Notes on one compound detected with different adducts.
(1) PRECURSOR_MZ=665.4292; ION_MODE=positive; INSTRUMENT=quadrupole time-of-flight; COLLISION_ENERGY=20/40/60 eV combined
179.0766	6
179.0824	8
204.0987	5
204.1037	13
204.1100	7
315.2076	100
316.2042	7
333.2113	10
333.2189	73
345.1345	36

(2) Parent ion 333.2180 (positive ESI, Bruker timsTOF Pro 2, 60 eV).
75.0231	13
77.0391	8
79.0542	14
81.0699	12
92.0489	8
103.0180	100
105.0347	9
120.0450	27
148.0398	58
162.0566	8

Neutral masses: 332.2110 from 665.4292 as [2M+H]+, 332.2107 from 333.2180 as [M+H]+.
Q: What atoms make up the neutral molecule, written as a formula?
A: C19H28N2O3
Q: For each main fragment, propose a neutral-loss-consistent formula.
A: from the [M+H]+ precursor, 148.0398 C8H6NO2+, 120.0450 C7H6NO+, 103.0180 C7H3O+, 79.0542 C6H7+, 75.0231 C6H3+
Q: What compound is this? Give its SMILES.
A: c1cc(C(=O)N(C)CC2(O)CCCC2)ccc1C(=O)NC(C)(C)C
Q: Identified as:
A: N4-tert-butyl-N1-[(1-hydroxycyclopentyl)methyl]-N1-methylbenzene-1,4-dicarboxamide
